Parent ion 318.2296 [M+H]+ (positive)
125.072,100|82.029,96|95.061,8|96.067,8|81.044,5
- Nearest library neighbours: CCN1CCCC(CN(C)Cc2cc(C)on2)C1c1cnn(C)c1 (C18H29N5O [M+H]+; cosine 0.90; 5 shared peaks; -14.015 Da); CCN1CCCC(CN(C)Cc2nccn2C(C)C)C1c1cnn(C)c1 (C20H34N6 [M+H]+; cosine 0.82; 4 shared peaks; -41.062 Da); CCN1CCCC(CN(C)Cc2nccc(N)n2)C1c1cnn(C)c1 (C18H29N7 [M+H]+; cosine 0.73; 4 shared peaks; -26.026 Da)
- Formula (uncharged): C17H27N5O
- What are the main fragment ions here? 125.072 C6H9N2O+; 96.067 C5H8N2+; 95.061 C5H7N2+; 82.029 C4H4NO+; 81.044 C4H5N2+
- So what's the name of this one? {[(2R,3S)-1-ethyl-2-(1-methyl-1H-pyrazol-4-yl)piperidin-3-yl]methyl}(methyl)[(1,2-oxazol-3-yl)methyl]amine
- Any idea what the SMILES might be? CCN1CCCC(CN(C)Cc2ccon2)C1c1cnn(C)c1
- Instrument: Bruker timsTOF Pro 2
- Energy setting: 60 eV
- CCS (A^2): 172.8
